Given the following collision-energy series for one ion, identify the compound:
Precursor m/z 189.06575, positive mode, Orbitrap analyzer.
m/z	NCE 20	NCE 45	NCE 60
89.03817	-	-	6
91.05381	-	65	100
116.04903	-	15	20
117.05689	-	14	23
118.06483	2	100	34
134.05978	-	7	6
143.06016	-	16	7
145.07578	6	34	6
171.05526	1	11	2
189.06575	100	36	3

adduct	[M+H]+
fragments	171.05526 C10H7N2O+; 145.07578 C9H9N2+; 143.06016 C9H7N2+
formula	C10H8N2O2
smiles	O=C(O)c1ccc(-c2cnc[nH]2)cc1
name	4-(1H-Imidazol-4-yl)benzoic Acid
